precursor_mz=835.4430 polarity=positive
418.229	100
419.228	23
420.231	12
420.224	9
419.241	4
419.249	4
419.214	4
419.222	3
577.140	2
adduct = [2M+H]+
formula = C21H31N5O2S
instrument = Bruker timsTOF Pro 2
collision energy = 20 eV
